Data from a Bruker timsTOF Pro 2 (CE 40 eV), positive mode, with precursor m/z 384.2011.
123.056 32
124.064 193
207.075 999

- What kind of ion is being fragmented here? [M+H]+
- Exact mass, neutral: 383.1933
- Provide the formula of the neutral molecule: C18H24F3N5O
- What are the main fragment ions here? 207.075 C8H10F3N2O+, 123.056 C6H7N2O+
- Precursor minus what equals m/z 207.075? C10H15N3
- List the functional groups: tertiary amine; pyridine; pyrrolidine; pyrazole; trifluoromethyl
- What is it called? N-[(1-{[1,3-dimethyl-5-(2,2,2-trifluoroethoxy)-1H-pyrazol-4-yl]methyl}pyrrolidin-3-yl)methyl]pyridin-2-amine
- Structure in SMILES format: n1ccccc1NCC1CCN(Cc2c(C)nn(C)c2OCC(F)(F)F)C1
